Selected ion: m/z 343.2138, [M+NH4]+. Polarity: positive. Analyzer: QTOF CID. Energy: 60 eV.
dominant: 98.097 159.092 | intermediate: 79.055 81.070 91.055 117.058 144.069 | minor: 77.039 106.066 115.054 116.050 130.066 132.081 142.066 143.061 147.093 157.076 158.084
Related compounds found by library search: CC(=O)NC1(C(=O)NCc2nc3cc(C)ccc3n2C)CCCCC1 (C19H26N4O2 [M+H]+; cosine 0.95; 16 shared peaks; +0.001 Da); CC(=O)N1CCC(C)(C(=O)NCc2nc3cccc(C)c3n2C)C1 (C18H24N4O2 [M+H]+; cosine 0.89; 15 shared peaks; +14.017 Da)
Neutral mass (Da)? 325.1790
Top-ranked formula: C19H23N3O2
Top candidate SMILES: CN1CCC2(CCN(Cc3cc(-c4ccccc4)on3)CC2)C1=O
Any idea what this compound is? 2-methyl-8-[(5-phenyl-1,2-oxazol-3-yl)methyl]-2,8-diazaspiro[4.5]decan-1-one
